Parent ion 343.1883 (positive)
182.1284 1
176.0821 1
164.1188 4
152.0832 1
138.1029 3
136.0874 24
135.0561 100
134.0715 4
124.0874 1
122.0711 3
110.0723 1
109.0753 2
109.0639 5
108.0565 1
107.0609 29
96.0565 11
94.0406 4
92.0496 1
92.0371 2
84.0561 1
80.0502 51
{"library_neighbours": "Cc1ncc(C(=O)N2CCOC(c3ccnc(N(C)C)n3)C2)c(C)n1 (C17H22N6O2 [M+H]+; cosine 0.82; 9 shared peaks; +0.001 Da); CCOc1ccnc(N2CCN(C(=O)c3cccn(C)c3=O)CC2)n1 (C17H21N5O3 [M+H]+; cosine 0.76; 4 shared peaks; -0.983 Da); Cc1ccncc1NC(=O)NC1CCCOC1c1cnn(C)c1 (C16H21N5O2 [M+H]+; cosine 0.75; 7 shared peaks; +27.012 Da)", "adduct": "[M+H]+", "neutral_mass": "342.1804", "formula": "C17H22N6O2", "precursor_ion": "C17H23N6O2+", "smiles": "C1(NC(=O)c2ccc(NC)nc2)CCCN(c2ccnn2CC)C1=O", "name": "N-[1-(1-ethyl-1H-pyrazol-5-yl)-2-oxopiperidin-3-yl]-6-(methylamino)pyridine-3-carboxamide", "instrument": "Bruker timsTOF Pro 2", "collision_energy": "60 eV", "ccs": "184.2"}
